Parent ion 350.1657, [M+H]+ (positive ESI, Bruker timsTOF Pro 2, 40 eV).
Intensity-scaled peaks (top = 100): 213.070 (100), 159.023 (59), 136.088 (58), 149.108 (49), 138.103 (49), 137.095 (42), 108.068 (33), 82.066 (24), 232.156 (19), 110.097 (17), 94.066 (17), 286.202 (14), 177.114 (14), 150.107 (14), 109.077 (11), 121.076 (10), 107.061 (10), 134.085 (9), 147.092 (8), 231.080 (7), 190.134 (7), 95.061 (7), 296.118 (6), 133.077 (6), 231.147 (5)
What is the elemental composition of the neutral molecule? C16H23N5O2S
Q: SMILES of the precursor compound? CCc1nc(S(=O)(=O)N(C)c2nc(C)cc(C)n2)cn1CC1CC1
